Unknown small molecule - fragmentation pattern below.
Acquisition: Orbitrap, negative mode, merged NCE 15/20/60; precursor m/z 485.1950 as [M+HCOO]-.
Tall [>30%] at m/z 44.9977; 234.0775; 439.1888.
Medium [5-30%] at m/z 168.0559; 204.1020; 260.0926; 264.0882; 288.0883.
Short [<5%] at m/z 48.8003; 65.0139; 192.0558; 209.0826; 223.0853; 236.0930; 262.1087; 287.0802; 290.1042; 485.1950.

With [M+HCOO]- as the ion type, we get M = 485.1950 - 44.9982 = 440.1968.
Got 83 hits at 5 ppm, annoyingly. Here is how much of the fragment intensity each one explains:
C22H25FN6O3 -1.0 ppm, 99%
C25H24N6O2 +1.6 ppm, 99%
C21H29FN2O7 +2.1 ppm, 99%
C23H29N4O3P -2.1 ppm, 99%
Fragment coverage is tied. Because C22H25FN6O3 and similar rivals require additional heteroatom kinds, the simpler C25H24N6O2 is chosen (+1.6 ppm; RDBE 17).
Assigned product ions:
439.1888 C25H23N6O2-, loss of formic acid from the adduct (CH2O2)
288.0883 C16H10N5O-, loss of C10H15NO3
204.1020 C12H14NO2-, loss of C14H11N5O2
Substructures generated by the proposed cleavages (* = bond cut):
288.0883 *C(=O)CCc1nnc2c3cc(-c4ccccc4)nn3ccn12
204.1020 *CCC(=O)NCc1cccc(OCC)c1
Structure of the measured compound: N-(3-ethoxybenzyl)-3-(9-phenylpyrazolo[1,5-a][1,2,4]triazolo[3,4-c]pyrazin-3-yl)propanamide, C25H24N6O2, CCOc1cccc(CNC(=O)CCc2nnc3c4cc(-c5ccccc5)nn4ccn23)c1.
